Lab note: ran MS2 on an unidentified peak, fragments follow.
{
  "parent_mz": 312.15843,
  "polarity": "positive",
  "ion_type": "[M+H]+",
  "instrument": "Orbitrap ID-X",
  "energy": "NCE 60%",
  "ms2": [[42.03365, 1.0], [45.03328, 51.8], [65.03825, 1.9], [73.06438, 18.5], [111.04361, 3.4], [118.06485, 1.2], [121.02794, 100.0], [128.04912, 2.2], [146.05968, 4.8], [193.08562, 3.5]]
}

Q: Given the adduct [M+H]+, what is the neutral mass? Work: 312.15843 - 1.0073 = 311.1512 Da.
Filtering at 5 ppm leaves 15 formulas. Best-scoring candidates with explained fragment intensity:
C13H22N5O2P +0.1 ppm, 98%
C12H18FN7O2 +1.8 ppm, 98%
C9H19F2N7O3 -1.9 ppm, 43%
C19H21NO3 -3.2 ppm, 100%
C17H20F3NO +4.7 ppm, 43%
Fragment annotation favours C19H21NO3, with a -3.2 ppm error and RDBE of 10.
Fragment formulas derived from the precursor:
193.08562 C11H13O3+, loss of C8H9N
146.05968 C9H8NO+, loss of C10H14O2
121.02794 C7H5O2+, loss of C12H17NO
73.06438 C4H9O+, loss of C15H13NO2
45.03328 C2H5O+, loss of C17H17NO2
Substructure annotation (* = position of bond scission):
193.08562 *C(=O)c1ccc(OCCOCC)cc1
146.05968 *C(=O)N1CCc2ccccc21
121.02794 *Oc1ccc(C(*)=O)cc1
73.06438 *CCOCC
All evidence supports C19H21NO3 with the connectivity CCOCCOc1ccc(C(=O)N2CCc3ccccc32)cc1.
Alternative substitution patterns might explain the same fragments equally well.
